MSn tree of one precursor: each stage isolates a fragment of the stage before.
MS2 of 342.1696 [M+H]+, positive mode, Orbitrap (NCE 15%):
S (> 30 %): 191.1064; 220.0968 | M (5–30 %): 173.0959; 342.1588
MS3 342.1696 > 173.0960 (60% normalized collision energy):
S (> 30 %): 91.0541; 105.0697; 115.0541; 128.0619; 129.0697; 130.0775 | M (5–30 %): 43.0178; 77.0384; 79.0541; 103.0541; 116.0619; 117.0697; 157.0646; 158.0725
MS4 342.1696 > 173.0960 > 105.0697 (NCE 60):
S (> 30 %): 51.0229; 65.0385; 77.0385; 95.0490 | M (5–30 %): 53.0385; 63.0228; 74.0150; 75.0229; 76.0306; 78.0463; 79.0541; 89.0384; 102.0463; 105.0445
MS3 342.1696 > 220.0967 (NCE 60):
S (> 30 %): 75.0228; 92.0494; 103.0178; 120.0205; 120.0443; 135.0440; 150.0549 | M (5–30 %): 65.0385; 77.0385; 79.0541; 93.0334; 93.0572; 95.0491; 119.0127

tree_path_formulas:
C20H24NO4+ -(C8H11NO3)-> C12H13O+ -(C4H4O)-> C8H9+
C20H24NO4+ -(C8H10O)-> C12H14NO3+
1. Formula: C20H23NO4
2. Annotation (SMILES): COC(=O)c1cccc(NC(=O)CCCOc2ccc(C)cc2C)c1
3. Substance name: methyl 3-{[4-(2,4-dimethylphenoxy)butanoyl]amino}benzoate
